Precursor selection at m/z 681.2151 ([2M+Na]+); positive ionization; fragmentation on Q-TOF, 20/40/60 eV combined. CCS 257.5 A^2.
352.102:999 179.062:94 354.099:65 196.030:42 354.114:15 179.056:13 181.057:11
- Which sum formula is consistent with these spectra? C13H17F2N5OS
- Enter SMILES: CCC(C)(NC(=O)Nc1cnn(CC(F)F)c1)c1nccs1
